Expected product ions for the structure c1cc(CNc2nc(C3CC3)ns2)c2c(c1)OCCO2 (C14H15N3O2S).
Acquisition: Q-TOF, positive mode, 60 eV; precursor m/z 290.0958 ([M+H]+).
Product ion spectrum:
{"peaks": [[65.0386, 5], [77.0387, 100], [91.0545, 27], [93.0335, 4], [93.0704, 10], [95.0497, 3], [103.0545, 21], [105.0340, 42], [107.0491, 5], [121.0655, 7], [123.0445, 9], [131.0499, 6], [149.0604, 33]]}
Collision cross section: 162.2
